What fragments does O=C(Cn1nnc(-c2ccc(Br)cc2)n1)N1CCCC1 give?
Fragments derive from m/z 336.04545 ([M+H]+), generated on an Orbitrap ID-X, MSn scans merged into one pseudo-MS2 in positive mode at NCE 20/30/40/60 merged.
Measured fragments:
large, 30-100%: 84.08055 [C5H10N+],112.07530 [C6H10NO+],127.08619,308.03945,336.04534 [C13H15BrN5O+]
medium, 5-30%: 42.03381 [C2H4N+],55.05408 [C4H7+],56.01299 [C2H2NO+],70.06488 [C4H8N+],96.08048 [C6H10N+],98.05975 [C5H8NO+]
small, 0-5%: 43.01784 [C2H3O+],54.03376 [C3H4N+],179.96420,210.98578
